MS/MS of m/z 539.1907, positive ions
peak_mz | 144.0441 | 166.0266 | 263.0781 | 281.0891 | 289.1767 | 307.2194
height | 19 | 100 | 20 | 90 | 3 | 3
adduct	[2M+Na]+
formula	C14H14N2O3
smiles	O=C(O)CN(C(=O)c1ccc2[nH]ccc2c1)C1CC1
instrument	Bruker timsTOF Pro 2
collision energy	40 eV
ccs	280.2
